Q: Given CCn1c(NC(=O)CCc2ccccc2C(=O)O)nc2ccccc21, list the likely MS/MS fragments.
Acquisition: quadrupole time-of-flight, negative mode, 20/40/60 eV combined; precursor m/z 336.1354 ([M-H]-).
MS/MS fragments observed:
mz           intensity
103.054      4
131.050      23
132.057      100
160.088      22
264.114      5
292.146      51
318.123      3
336.135      36
